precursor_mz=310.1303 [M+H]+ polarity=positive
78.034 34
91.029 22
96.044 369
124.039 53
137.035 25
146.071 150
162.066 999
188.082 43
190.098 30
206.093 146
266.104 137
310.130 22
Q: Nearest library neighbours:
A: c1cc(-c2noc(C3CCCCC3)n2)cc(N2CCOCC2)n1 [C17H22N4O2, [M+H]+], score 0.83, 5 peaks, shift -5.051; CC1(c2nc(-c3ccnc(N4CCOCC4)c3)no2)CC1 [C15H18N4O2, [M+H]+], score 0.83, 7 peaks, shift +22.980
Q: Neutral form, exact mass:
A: 309.1226
Q: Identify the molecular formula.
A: C16H15N5O2
Q: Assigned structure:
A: c1ccc(-c2nc(-c3ccnc(N4CCOCC4)c3)no2)nc1
Q: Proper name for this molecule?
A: 4-{4-[5-(PYRIDIN-2-YL)-1,2,4-OXADIAZOL-3-YL]PYRIDIN-2-YL}MORPHOLINE
Q: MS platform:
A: Orbitrap ID-X
Q: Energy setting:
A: NCE 60%
